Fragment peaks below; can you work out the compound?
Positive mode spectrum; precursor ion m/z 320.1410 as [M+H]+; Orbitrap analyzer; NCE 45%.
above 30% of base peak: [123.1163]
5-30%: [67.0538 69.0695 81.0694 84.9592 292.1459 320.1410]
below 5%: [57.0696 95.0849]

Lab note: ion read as [M+H]+, so M = 320.1410 - 1.0073 = 319.1337 Da.
Within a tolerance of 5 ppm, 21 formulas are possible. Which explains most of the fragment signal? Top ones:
C17H22NO3P 0.0 ppm, 96%
C18H22ClNO2 -0.6 ppm, 96%
C16H18FN3O3 +1.6 ppm, 96%
Tie-break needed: C18H22ClNO2 = C17H22NO3P on fragment coverage. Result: C18H22ClNO2 (-0.6 ppm, RDBE 8).
Here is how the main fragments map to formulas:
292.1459 C17H23ClNO+, loss of carbon monoxide (CO)
123.1163 C9H15+, loss of C9H8ClNO2
95.0849 C7H11+, loss of C11H12ClNO2
81.0694 C6H9+, loss of C12H14ClNO2
69.0695 C5H9+, loss of C13H14ClNO2
67.0538 C5H7+, loss of C13H16ClNO2
57.0696 C4H9+, loss of C14H14ClNO2; butyl cation
The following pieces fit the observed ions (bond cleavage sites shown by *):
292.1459 *CC1(C(=O)Nc2ccc(C)c(Cl)c2)CCC(*)(C)C1(C)C
So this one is N-(3-chloro-4-methylphenyl)-4,7,7-trimethyl-3-oxobicyclo[2.2.1]heptane-1-carboxamide, C18H22ClNO2, with SMILES Cc1ccc(NC(=O)C23CCC(C)(C(=O)C2)C3(C)C)cc1Cl.
